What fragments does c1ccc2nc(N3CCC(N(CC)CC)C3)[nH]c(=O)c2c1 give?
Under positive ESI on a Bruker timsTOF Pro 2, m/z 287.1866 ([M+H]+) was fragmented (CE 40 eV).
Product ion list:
strong (>30%): 214.098 [C12H12N3O+] 145.041 [C8H5N2O+] 186.067 [C10H8N3O+] 174.067 [C9H8N3O+]
medium (5-30%): 197.073 [C12H9N2O+] 172.077 185.059 [C10H7N3O+] 132.045 158.072 [C9H8N3+] 117.046 [C7H5N2+] 213.089 [C12H11N3O+] 188.084 [C10H10N3O+]
